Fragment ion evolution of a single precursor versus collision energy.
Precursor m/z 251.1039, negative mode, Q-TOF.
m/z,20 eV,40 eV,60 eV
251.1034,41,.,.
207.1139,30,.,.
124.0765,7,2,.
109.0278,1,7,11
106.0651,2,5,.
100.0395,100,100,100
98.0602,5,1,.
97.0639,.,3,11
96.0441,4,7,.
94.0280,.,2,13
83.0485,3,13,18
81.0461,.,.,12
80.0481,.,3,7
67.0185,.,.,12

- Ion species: [M-H]-
- What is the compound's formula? C12H16N2O4
- Structural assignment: Cc1noc(C)c1CCC(=O)NC1(C(=O)O)CC1
- Compound: 1-[3-(3,5-dimethyl-1,2-oxazol-4-yl)propanamido]cyclopropane-1-carboxylic acid
